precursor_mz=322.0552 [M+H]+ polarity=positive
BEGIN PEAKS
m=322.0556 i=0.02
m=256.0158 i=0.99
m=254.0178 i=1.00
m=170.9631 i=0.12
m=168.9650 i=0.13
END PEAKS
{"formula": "C14H16BrN3O", "precursor_ion": "C14H17BrN3O+", "smiles": "CC(=O)N(CCn1ccnc1)Cc1ccccc1Br", "instrument": "Bruker timsTOF Pro 2", "collision_energy": "20 eV", "ccs": "160.2"}
